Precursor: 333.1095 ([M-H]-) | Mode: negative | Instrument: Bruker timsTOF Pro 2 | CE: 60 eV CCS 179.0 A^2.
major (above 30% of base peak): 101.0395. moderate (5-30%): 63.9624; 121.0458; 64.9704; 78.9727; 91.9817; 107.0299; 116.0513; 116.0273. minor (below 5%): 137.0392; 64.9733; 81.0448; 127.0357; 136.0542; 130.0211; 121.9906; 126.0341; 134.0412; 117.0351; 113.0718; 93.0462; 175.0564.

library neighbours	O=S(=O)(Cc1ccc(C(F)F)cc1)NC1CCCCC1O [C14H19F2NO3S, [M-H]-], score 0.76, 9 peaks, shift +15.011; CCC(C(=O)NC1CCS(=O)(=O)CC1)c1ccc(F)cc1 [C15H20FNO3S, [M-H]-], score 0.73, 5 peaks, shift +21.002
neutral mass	334.1163
formula	C14H20F2N2O3S
groups	tertiary amine; sulfonamide; benzene ring; morpholine
smiles	CN1CCOC(CNS(=O)(=O)Cc2ccc(C(F)F)cc2)C1
